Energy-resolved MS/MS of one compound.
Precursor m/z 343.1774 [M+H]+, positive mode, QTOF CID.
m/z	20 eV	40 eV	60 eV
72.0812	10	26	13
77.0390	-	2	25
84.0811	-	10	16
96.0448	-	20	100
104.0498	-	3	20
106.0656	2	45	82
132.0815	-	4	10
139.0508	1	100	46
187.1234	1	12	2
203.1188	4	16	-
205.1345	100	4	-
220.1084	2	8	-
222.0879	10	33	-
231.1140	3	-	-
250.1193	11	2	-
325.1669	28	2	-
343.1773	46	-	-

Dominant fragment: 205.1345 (C12H17N2O+) at low energy, 96.0448 (C5H6NO+) at high energy.
{"fragments": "325.1669 C18H21N4O2+, 250.1193 C12H16N3O3+, 222.0879 C10H12N3O3+, 205.1345 C12H17N2O+, 203.1188 C12H15N2O+, 187.1234 C12H15N2+, 139.0508 C6H7N2O2+, 106.0656 C7H8N+", "formula": "C18H22N4O3", "smiles": "CCN(C(=O)NCc1cc(C)on1)C1CCN(c2ccccc2)C1=O"}
